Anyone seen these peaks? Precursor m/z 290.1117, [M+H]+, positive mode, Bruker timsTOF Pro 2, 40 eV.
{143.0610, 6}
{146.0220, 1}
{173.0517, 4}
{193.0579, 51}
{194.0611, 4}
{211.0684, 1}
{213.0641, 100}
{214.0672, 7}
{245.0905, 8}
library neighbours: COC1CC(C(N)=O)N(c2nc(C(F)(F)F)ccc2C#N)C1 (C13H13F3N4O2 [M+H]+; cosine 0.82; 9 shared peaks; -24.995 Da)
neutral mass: 289.1038
formula: C12H14F3N3O2
precursor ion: C12H15F3N3O2+
rdbe: 6
groups: amide; methoxy; pyridine; pyrrolidine; trifluoromethyl
smiles: COC1CC(C(N)=O)N(c2cccc(C(F)(F)F)n2)C1
